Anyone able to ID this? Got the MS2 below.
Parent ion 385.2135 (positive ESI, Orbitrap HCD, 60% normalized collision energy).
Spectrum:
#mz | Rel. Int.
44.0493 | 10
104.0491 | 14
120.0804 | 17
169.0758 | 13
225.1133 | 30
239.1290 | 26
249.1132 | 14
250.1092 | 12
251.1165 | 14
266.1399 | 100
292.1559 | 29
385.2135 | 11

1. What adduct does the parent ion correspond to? [M+H]+
2. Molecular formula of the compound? C23H24N6
3. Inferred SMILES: Cc1ccc(C)c(-n2ncc3c(N4CCN(c5ccccc5)CC4)ncnc32)c1
